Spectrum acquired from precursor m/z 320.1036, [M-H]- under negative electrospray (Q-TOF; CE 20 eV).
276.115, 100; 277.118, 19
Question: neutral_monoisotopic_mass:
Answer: 321.1113
Question: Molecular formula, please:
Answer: C18H15N3O3
Question: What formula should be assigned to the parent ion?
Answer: C18H14N3O3-
Question: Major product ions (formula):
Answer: 276.115 C17H14N3O-
Question: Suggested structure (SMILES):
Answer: C(C(=O)O)c1cccc(NC(=O)c2ccc(-n3ccnc3)cc2)c1
